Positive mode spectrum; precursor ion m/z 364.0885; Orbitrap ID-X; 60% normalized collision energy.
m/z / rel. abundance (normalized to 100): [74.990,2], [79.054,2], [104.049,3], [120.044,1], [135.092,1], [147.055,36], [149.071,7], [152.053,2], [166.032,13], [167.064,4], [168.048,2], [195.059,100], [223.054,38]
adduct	[M+H]+
formula	C17H18ClN3O2S
smiles	Cc1c(Cl)cccc1NC(=O)CSc1nc(=O)[nH]c2c1CCCC2
